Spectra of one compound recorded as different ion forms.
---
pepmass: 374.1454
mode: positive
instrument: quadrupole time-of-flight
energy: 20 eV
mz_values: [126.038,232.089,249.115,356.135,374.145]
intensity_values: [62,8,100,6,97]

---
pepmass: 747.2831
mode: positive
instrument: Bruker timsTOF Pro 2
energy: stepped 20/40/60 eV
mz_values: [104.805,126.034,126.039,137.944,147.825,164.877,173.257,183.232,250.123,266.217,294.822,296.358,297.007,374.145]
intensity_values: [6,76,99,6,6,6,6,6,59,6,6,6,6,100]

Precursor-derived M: 373.1381 from 374.1454 as [M+H]+; 373.1379 from 747.2831 as [2M+H]+.
{"formula": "C18H20FN5OS", "fragments": "from the [2M+H]+ precursor, 374.145 C18H21FN5OS+", "smiles": "CCCc1nc(C(=O)NCCc2ncc(C)s2)nn1-c1ccccc1F", "name": "1-(2-fluorophenyl)-N-[2-(5-methyl-1,3-thiazol-2-yl)ethyl]-5-propyl-1H-1,2,4-triazole-3-carboxamide"}
